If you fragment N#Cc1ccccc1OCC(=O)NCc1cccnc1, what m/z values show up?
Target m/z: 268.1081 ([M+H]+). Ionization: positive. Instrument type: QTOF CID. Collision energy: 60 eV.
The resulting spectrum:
65.0387 7 C5H5+
78.0337 4 C5H4N+
80.0497 58 C5H6N+
92.0497 30 C6H6N+
93.0572 48 C6H7N+
106.0653 3 C7H8N+
107.0608 100 C6H7N2+
120.0458 15 C7H6NO+
149.0708 2 C8H9N2O+
